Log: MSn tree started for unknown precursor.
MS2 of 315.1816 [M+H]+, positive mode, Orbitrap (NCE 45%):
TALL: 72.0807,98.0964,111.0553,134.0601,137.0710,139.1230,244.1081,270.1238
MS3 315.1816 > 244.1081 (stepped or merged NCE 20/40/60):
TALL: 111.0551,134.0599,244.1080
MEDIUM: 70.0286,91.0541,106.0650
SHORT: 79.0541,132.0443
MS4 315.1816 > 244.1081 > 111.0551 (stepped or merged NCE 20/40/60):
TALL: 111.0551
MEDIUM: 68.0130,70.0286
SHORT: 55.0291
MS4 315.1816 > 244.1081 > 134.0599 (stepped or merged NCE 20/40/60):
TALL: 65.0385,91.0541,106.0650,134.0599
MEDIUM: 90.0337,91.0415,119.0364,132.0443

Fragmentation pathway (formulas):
C17H23N4O2+ -(C4H9N)-> C13H14N3O2+
FORMULA	C17H22N4O2
SMILES	CCN1CCN(c2cc(=O)n(-c3cccc(C)c3)c(=O)[nH]2)CC1
